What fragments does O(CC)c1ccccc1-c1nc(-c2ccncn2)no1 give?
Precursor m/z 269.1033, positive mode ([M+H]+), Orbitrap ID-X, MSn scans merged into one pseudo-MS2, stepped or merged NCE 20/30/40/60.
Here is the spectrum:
51.023|6
52.018|3
65.039|68 "C5H5+"
77.039|6 "C6H5+"
79.029|6 "C4H3N2+"
91.054|5 "C7H7+"
93.034|9 "C6H5O+"
93.070|6 "C7H9+"
95.049|13 "C6H7O+"
103.054|10 "C8H7+"
111.044|8
120.045|4
121.028|100
121.065|27 "C8H9O+"
131.049|8
149.060|15
241.072|74 "C12H9N4O2+"
269.103|90 "C14H13N4O2+"
